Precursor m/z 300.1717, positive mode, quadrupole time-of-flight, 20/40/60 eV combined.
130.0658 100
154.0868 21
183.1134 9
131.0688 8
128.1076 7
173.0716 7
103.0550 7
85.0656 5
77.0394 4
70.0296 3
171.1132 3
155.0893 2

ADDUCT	[M+H]+
FORMULA	C17H21N3O2
GROUPS	urea, benzene ring, indole, morpholine
SMILES	O=C(NCc1cc2ccccc2[nH]1)N1CCOC2(CCC2)C1
